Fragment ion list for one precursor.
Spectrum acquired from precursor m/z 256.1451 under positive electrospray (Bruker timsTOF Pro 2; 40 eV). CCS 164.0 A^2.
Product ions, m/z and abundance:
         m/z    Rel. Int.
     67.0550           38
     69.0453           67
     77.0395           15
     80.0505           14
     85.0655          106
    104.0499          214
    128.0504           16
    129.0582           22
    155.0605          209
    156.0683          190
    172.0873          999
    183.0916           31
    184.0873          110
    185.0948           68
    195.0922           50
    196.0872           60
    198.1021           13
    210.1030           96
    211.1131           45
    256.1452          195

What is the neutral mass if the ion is [M+H]+? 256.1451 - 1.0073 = 255.1378 Da.
How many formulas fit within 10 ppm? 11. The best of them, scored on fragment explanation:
C12H18FN3O2 -1.9 ppm, 27%
C15H17N3O +2.6 ppm, 100%
C7H21N5O3S +5.1 ppm, 82%
C8H14FN9 +8.6 ppm, 94%
Peak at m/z 85.0655: consistent with C5H9O+ from C15H17N3O, impossible for C8H14FN9.
Note: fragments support C15H17N3O best. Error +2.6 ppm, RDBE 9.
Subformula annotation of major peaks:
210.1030 C13H12N3+, loss of C2H6O
196.0872 C12H10N3+, loss of C3H8O
184.0873 C11H10N3+, loss of C4H8O
172.0873 C10H10N3+, loss of C5H8O
156.0683 C10H8N2+, loss of C5H10NO
155.0605 C10H7N2+, loss of C5H11NO
85.0655 C5H9O+, loss of C10H9N3
Which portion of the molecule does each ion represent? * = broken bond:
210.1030 *CC(*)CNc1ccnc(-c2ccccc2)n1
196.0872 *C(*)CNc1ccnc(-c2ccccc2)n1
184.0873 *CNc1ccnc(-c2ccccc2)n1
172.0873 *Nc1ccnc(-c2ccccc2)n1
Output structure c1ccc(-c2nccc(NCC3CCCO3)n2)cc1, formula C15H17N3O.
